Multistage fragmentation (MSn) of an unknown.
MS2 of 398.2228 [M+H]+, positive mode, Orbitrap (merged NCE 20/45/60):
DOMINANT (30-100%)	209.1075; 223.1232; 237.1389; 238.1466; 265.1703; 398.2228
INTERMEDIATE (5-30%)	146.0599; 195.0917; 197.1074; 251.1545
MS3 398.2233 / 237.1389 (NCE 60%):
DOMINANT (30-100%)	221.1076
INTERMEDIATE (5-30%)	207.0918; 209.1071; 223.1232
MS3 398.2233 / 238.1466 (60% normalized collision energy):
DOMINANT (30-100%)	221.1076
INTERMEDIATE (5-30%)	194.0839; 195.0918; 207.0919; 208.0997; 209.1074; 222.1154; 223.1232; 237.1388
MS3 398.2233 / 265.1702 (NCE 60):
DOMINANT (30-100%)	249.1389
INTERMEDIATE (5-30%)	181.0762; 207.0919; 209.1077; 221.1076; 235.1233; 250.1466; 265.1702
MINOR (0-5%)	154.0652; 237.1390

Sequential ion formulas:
C26H28N3O+, minus C10H11NO gives C16H17N2+
C26H28N3O+, minus C10H10NO gives C16H18N2+
C26H28N3O+, minus C8H7NO gives C18H21N2+
FORMULA: C26H27N3O
NAME: STAT5-IN-2
SMILES: CC1(C)CCN(CCOc2ccc3[nH]ccc3c2)c2ccc(-c3cccnc3)cc21
